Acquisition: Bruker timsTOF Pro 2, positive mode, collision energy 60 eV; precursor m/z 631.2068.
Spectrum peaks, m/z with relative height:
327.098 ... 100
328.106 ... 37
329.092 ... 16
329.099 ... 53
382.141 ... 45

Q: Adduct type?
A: [2M+Na]+
Q: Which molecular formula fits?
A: C15H17ClN4O
Q: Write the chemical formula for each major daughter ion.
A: 327.098 C15H17ClN4NaO+
